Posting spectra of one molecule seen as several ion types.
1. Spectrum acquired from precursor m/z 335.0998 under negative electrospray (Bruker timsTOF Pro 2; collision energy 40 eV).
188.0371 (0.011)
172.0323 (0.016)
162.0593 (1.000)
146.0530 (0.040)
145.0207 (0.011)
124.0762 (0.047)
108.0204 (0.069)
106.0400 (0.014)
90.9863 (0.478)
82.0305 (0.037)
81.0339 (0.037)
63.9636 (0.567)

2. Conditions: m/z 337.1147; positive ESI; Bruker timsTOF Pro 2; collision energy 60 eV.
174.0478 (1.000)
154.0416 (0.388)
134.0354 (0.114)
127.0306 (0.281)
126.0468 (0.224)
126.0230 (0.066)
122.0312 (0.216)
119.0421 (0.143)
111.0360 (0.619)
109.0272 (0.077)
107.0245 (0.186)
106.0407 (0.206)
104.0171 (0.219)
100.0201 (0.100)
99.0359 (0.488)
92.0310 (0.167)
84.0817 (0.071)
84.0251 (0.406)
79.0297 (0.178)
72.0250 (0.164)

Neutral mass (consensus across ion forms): 336.1071 from 335.0998 as [M-H]-; 336.1074 from 337.1147 as [M+H]+
formula: C12H18F2N4O3S
fragments: from the [M+H]+ precursor, 174.0478 C6H6F2N3O+; 154.0416 C6H5FN3O+; 126.0468 C5H5FN3+; 107.0245 C5H3N2O+; 104.0171 C3H6NOS+
smiles: CC1CCN(C(=O)Nc2cnn(CC(F)F)c2)CCS1(=O)=O
